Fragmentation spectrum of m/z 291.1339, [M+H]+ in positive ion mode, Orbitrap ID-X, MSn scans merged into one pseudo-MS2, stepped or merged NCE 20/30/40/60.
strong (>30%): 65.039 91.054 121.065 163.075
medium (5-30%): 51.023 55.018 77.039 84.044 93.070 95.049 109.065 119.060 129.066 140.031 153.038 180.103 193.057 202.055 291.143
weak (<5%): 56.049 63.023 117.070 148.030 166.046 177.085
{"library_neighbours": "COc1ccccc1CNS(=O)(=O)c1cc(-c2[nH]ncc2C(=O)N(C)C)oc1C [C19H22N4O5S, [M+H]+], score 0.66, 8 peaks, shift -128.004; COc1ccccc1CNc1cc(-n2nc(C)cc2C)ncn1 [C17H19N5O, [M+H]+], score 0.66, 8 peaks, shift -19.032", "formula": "C15H18N2O4", "fragments": "163.075 C10H11O2+, 129.066 C5H9N2O2+, 121.065 C8H9O+, 109.065 C7H9O+, 93.070 C7H9+, 91.054 C7H7+, 84.044 C4H6NO+, 65.039 C5H5+", "diagnostic_ions": "77.039 = phenyl", "groups": "amide, imide, benzene ring", "smiles": "Cc1ccc(OCCC(=O)NC2CCC(=O)NC2=O)cc1"}
